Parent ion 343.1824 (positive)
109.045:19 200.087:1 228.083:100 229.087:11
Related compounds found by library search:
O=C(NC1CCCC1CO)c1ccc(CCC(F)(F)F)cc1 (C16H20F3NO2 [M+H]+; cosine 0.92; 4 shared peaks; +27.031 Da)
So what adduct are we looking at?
[M+H]+
MONOISOTOPIC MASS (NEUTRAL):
342.1744
Composition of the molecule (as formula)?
C20H23FN2O2
Q: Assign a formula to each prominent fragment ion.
228.083 C14H11FNO+, 109.045 C7H6F+
Are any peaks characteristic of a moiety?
109.045 = fluorobenzyl
Top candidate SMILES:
O=C(c1ccc(NCc2cccc(F)c2)cc1)N1CCC(CO)CC1
MS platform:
Bruker timsTOF Pro 2
Which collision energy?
40 eV
CCS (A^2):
191.0
